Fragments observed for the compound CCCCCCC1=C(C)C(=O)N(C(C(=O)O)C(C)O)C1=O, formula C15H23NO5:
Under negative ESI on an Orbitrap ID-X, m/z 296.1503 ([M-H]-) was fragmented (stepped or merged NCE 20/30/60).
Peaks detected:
mz <- c(41.9982, 123.0325, 136.0404, 137.0482, 179.1437, 193.1106, 194.1181, 195.1020, 208.1334, 208.1696, 234.1490, 296.1489)
height <- c(7, 14, 5, 8, 15, 5, 5, 5, 100, 28, 32, 12)
